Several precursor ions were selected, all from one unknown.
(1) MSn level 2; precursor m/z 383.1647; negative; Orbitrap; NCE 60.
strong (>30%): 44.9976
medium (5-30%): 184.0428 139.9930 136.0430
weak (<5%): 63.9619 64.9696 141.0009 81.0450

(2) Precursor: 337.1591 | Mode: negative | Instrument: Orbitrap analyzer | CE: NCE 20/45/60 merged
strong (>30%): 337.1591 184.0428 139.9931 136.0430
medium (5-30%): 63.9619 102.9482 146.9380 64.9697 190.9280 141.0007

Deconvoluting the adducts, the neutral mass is 338.1665 from 383.1647 as [M+HCOO]-, 338.1664 from 337.1591 as [M-H]-.
What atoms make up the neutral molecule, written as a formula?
C17H26N2O3S
Main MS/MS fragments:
from the [M+HCOO]- precursor, 63.9619 O2S-
Resolved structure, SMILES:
CCN(CC)S(=O)(=O)c1ccc(C(=O)NC2CCCCC2)cc1
Assigned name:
N-cyclohexyl-4-(diethylsulfamoyl)benzamide
